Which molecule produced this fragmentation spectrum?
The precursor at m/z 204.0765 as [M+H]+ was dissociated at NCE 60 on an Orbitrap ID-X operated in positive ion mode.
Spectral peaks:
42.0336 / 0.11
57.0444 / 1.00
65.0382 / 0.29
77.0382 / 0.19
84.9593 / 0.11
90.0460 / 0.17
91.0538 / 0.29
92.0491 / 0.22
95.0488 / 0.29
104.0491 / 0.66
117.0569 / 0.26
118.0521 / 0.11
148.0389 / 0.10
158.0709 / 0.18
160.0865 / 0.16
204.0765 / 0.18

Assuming [M+H]+, what neutral mass results? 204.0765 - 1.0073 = 203.0692 Da.
5 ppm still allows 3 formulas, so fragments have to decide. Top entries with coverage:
C10H9N3O2 -1.2 ppm, 97%
C7H13ClF3N +1.8 ppm, 0%
C5H10ClN7 +3.0 ppm, 34%
Result: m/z 95.0488 explained (C6H7O+, C10H9N3O2); not explained (C5H10ClN7).
Since C10H9N3O2 explains more fragment intensity than any rival, it was chosen (-1.2 ppm, RDBE 8).
Fragment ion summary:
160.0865 C9H10N3+, loss of carbon dioxide (CO2)
158.0709 C9H8N3+, loss of formic acid (or H2O + CO) (CH2O2)
95.0488 C6H7O+, loss of C4H3N3O
77.0382 C6H5+, loss of C4H5N3O2; phenyl
Structural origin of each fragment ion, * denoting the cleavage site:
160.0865 *c1ccc(-c2ncnn2C)cc1
158.0709 *c1ccc(-c2ncnn2C)cc1
77.0382 *c1ccc(*)cc1
Solution: 4-(1-methyl-1H-1,2,4-triazol-5-yl)benzoic acid (C10H9N3O2), SMILES Cn1ncnc1-c1ccc(C(=O)O)cc1.
